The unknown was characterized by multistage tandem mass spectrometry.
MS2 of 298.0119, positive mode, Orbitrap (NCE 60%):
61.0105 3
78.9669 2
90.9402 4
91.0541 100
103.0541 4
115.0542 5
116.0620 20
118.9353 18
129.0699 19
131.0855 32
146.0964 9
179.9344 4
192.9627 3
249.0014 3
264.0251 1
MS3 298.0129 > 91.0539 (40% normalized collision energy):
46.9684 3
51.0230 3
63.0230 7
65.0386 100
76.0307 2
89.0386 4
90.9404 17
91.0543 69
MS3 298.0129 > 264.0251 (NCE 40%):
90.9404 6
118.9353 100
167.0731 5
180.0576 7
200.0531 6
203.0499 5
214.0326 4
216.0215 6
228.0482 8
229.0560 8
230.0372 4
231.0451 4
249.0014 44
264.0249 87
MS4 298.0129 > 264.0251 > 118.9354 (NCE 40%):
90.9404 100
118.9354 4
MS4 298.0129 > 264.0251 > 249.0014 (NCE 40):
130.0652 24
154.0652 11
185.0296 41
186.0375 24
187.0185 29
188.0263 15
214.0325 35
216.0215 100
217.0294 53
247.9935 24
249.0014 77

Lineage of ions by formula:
C13H13ClNOS2+ -(C6H6ClNOS2)-> C7H7+
C13H13ClNOS2+ -(H2S)-> C13H11ClNOS+ -(CH3)-> C12H8ClNOS+
Question: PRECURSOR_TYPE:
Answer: [M+H]+
Question: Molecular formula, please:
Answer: C13H12ClNOS2
Question: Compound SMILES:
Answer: CC1c2ccccc2CCN1c1ssc(=O)c1Cl
